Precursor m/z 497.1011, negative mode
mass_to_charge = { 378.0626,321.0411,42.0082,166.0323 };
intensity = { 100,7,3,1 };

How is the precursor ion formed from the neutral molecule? [M-H]-
Formula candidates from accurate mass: C23H17F3N6O2S (-0.4 ppm), C27H22Cl2F2N2O (+1.3 ppm), C18H20F6N6S2 (-2.3 ppm), C18H20F2N8O3S2 (+3.2 ppm), C26H11FN10O (-3.5 ppm); 260 CHNOPSFCl formulas within 5 ppm
MolecularFormula: C23H17F3N6O2S
Annotated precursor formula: C23H16F3N6O2S-
Which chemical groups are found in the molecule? amide; imide; urea; thioether; benzene ring; pyridine; trifluoromethyl
Give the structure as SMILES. O=C(CSc1nnc(-c2ccncc2)n1-c1cccc(C(F)(F)F)c1)NC(=O)Nc1ccccc1
MS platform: Orbitrap ID-X
Which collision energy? NCE 15
